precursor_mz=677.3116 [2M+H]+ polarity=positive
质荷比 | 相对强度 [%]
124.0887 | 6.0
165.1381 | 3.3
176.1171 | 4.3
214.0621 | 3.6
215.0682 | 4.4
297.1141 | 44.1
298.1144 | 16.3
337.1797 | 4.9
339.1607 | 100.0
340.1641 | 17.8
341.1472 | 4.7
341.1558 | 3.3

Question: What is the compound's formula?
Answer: C14H22N6O2S
Question: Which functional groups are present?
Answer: sulfone, imidazole
Question: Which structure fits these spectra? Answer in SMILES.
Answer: CC(C)c1cnc(S(=O)(=O)Cc2nnnn2C2CC2)n1C(C)C
Question: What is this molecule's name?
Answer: 5-({[1,5-bis(propan-2-yl)-1H-imidazol-2-yl]sulfonyl}methyl)-1-cyclopropyl-1H-1,2,3,4-tetrazole
Question: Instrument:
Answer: Bruker timsTOF Pro 2
Question: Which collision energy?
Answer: 40 eV
Question: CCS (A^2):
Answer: 241.3
